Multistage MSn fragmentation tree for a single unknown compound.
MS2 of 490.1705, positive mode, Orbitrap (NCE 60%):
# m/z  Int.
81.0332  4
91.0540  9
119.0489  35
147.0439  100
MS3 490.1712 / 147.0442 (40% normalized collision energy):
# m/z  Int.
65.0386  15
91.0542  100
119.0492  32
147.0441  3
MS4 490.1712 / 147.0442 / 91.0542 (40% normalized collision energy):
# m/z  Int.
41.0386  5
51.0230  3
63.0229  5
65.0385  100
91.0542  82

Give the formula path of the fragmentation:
C24H28NO10+, minus C15H21NO8 gives C9H7O2+, minus C2O2 gives C7H7+
Question: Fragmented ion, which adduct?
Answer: [M+NH4]+
Question: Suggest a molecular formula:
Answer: C24H24O10
Question: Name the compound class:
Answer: Fatty acyl glycosides
Question: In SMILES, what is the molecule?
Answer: O=C(C=Cc1ccc(O)cc1)OCC1OC(OC(=Cc2ccccc2)C(=O)O)C(O)C(O)C1O
